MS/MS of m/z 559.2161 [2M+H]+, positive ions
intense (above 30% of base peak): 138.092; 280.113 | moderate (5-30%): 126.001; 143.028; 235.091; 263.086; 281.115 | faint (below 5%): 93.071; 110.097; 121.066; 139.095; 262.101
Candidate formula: C13H17N3O2S. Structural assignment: Cc1cc(C(=O)NC2CCC(=O)NC2C2CC2)ns1. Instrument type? Bruker timsTOF Pro 2. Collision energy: 20/40/60 eV combined. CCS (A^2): 230.6.
